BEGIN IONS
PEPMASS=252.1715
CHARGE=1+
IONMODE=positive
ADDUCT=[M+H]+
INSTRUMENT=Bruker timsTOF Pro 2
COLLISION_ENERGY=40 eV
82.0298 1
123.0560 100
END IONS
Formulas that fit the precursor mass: C10H22FN3O3 (-1.2 ppm), C13H21N3O2 (+3.4 ppm), C8H22ClN7 (+6.8 ppm); 5 CHNOPSFCl formulas within 10 ppm. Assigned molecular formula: C13H21N3O2. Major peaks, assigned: 123.0560 C6H7N2O+. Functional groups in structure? amide; morpholine; pyrazole. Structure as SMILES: Cc1c(C(=O)N2CC(C)OC(C)(C)C2)cnn1C.
